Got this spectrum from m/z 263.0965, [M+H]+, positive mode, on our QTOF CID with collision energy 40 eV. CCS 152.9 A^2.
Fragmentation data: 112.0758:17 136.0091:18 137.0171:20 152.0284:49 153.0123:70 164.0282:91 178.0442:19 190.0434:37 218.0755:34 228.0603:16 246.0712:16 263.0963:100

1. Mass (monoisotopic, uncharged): 262.0888
2. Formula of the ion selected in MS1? C12H15N4OS+
3. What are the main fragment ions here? 218.0755 C11H12N3S+; 190.0434 C9H8N3S+; 164.0282 C7H6N3S+; 152.0284 C6H6N3S+; 137.0171 C6H5N2S+
4. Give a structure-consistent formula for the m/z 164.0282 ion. C7H6N3S+
5. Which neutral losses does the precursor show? CH3NO (formamide (or NH3 + CO)) to 218.0755
6. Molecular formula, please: C12H14N4OS
7. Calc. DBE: 8
8. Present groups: amide, aniline nitrogen, piperidine, thiophene, pyrimidine
9. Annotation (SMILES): NC(=O)C1CCCN(c2ncnc3ccsc23)C1
